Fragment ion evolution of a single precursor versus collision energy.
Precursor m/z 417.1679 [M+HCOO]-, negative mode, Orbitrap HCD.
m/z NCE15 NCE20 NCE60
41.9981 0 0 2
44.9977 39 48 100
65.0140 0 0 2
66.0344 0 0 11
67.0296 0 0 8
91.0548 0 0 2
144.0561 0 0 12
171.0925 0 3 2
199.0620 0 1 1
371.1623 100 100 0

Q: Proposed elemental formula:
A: C21H20N6O
Q: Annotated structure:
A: Cc1c(C(=O)NCc2ccc(-n3ccnc3)nc2)cnn1Cc1ccccc1
